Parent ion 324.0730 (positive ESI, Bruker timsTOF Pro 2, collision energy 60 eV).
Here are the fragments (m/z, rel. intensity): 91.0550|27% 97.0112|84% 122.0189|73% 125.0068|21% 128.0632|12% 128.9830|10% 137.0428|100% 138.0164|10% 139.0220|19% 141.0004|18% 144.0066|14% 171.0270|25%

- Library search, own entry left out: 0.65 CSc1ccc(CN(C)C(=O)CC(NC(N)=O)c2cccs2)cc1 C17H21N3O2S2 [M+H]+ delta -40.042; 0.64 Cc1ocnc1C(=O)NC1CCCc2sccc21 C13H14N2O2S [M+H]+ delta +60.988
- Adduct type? [M+H]+
- Possible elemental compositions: C15H17NO3S2 (+2.3 ppm), C9H19F2NO5S2 (-4.8 ppm), C10H9F4N5O3 (+4.9 ppm), C13H16F3NOS2 (+9.9 ppm); 74 CHNOPSFCl formulas within 10 ppm
- Formula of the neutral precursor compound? C15H17NO3S2
- Main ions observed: 137.0428 C8H9S+; 122.0189 C7H6S+; 97.0112 C5H5S+
- Candidate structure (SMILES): CN(Cc1ccc(S(C)=O)cc1)Cc1csc(C(=O)O)c1
